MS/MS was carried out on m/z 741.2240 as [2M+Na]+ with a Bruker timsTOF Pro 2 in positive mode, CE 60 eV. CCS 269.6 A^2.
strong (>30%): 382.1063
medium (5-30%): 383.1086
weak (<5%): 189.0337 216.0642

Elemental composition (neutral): C19H18FNO5. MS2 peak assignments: 382.1063 C19H18FNNaO5+. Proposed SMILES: O=C(NCC(C(=O)O)c1ccc(F)cc1)c1ccc2c(c1)OCCCO2.
